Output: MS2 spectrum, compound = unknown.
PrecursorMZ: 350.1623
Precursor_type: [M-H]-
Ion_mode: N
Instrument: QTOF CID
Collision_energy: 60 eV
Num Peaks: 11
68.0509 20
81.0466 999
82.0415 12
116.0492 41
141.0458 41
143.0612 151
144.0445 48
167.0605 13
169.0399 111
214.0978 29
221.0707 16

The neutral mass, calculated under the [M-H]- assumption, is 350.1623 + 1.0073 = 351.1696 Da.
Formula: C19H21N5O2, +0.1 ppm, RDBE 12 (one of 38 candidates at 10 ppm).
Formulas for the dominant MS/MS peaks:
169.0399 C10H5N2O-, loss of C9H15N3O
143.0612 C9H7N2-, loss of C10H13N3O2
141.0458 C9H5N2-, loss of C10H15N3O2
81.0466 C4H5N2-, loss of C15H15N3O2
Product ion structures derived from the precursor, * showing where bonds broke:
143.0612 *Nc1cc(*)c2ccccc2n1
141.0458 *Nc1cc(*)c2ccccc2n1
81.0466 *c1cc(C)nn1*
Assigned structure CCNC(=O)c1cc(NC(=O)c2cc(C)nn2CC)nc2ccccc12; molecular formula C19H21N5O2.
